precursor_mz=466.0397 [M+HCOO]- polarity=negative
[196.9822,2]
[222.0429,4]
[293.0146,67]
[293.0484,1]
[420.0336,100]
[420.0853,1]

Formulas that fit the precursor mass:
C19H17Cl2N3O2S (-0.8 ppm), C10H17Cl2F4N3O6 (-3.7 ppm), C15H9F6N5OS (-4.0 ppm); 137 CHNOPSFCl formulas within 5 ppm
Formula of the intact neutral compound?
C19H17Cl2N3O2S
Detected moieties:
amide; alcohol; thioether; benzene ring; imidazole; aryl chloride
Structure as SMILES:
O=C(CSc1ncc(CO)n1Cc1ccc(Cl)cc1)Nc1cccc(Cl)c1
MS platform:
Orbitrap ID-X
Collision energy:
NCE 15%
